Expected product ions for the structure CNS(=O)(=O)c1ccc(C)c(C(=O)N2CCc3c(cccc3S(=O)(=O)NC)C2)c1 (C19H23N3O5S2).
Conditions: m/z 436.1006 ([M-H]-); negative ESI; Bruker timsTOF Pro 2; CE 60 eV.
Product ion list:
ions = {93.997: (100, "CH4NO2S-"), 118.067: (9, "C8H8N-"), 120.046: 6, 120.081: (10, "C8H10N-"), 120.084: 7, 130.044: 5, 130.065: (7, "C9H8N-"), 145.053: 7, 163.088: 2, 184.044: (61, "C8H10NO2S-"), 196.044: (4, "C9H10NO2S-"), 223.053: 5, 227.048: (14, "C9H11N2O3S-")}
